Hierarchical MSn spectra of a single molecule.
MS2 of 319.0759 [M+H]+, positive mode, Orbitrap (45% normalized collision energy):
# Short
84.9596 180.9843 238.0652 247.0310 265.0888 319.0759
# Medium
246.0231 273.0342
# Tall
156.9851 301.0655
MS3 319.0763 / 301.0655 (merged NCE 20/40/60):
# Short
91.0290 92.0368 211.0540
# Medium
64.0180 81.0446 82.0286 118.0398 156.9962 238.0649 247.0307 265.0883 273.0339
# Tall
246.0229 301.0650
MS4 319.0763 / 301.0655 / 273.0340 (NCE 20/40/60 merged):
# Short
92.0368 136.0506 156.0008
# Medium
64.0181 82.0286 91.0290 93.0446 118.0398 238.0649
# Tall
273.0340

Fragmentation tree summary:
C15H13ClFN4O+, minus H2O gives C15H11ClFN4+, minus C2H4 gives C13H7ClFN4+
FORMULA: C15H12ClFN4O
NAME: 3-CHLORO-N-{2-ETHYL-[1,2,4]TRIAZOLO[1,5-A]PYRIDIN-8-YL}-4-FLUOROBENZAMIDE
SMILES: CCc1nc2c(NC(=O)c3ccc(F)c(Cl)c3)cccn2n1
